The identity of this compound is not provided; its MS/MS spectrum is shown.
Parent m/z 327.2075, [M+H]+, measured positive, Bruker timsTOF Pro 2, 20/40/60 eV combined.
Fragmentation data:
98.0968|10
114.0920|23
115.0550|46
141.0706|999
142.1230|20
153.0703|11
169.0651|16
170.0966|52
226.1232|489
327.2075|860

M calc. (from [M+H]+): 327.2075 - 1.0073 = 326.2002 Da
At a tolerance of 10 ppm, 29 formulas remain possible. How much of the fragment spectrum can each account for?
C20H26N2O2 +2.4 ppm, 100%
C10H24F2N8O2 +3.7 ppm, 97%
C12H30N4O4S +4.4 ppm, 37%
C13H23FN8O +7.2 ppm, 35%
C25H26 -9.9 ppm, 63%
Tied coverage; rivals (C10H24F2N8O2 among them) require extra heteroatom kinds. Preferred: C20H26N2O2, +2.4 ppm, RDBE 9.
Working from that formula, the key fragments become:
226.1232 C15H16NO+, loss of C5H11NO
170.0966 C12H12N+, loss of C8H15NO2
141.0706 C11H9+, loss of C9H18N2O2
Fragment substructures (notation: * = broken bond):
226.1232 *CCCNC(=O)Cc1ccc2ccccc2c1
141.0706 *Cc1ccc2ccccc2c1
Result: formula C20H26N2O2, SMILES O=C(Cc1ccc2ccccc2c1)NCCCN1CCC(O)CC1
